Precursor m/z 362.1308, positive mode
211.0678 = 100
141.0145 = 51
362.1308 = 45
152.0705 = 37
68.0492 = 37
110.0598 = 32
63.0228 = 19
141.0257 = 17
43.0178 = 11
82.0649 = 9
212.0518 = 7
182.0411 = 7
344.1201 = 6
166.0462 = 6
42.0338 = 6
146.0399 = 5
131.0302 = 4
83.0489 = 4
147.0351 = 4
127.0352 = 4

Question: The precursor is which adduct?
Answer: [M+H]+
Question: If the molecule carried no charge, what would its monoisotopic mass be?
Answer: 361.1238
Question: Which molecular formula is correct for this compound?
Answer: C18H17F2N3O3
Question: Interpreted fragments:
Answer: 211.0678 C10H9F2N2O+; 152.0705 C8H10NO2+; 110.0598 C6H8NO+; 68.0492 C4H6N+; 43.0178 C2H3O+
Question: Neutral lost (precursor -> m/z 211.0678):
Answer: C8H9NO2
Question: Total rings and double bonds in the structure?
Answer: 11
Question: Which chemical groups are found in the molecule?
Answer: amide, benzene ring, aryl fluoride
Question: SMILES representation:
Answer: C(Cc1c(C)noc1C)C(=O)NCc1cc(-c2ccc(F)cc2F)on1
Question: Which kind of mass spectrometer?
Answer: Orbitrap ID-X, MSn scans merged into one pseudo-MS2
Question: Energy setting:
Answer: merged NCE 20/30/40/60
